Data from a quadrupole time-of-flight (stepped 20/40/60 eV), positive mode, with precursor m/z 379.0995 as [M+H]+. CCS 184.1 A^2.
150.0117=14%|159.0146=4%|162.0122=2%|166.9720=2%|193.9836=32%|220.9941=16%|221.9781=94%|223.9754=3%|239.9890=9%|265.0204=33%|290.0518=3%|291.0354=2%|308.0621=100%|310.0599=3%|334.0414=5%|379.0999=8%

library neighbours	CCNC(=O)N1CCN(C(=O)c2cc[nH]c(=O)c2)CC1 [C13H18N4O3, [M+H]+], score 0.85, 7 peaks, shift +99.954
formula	C17H19ClN4O2S
name	4-[2-(4-chlorophenyl)-1,3-thiazole-4-carbonyl]-N-ethylpiperazine-1-carboxamide
smiles	CCNC(=O)N1CCN(C(=O)c2csc(-c3ccc(Cl)cc3)n2)CC1
